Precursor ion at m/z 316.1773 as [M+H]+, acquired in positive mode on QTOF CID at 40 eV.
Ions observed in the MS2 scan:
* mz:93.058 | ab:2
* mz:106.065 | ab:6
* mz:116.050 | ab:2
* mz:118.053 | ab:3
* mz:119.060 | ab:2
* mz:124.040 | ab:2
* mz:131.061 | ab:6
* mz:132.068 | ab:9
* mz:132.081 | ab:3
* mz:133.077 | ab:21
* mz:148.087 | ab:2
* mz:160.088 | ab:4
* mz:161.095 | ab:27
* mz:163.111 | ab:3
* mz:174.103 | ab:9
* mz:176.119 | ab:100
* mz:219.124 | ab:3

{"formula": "C16H21N5O2", "smiles": "Cc1nc(C)c(C(=O)N2CCCC2c2ccc(N(C)C)nn2)o1"}
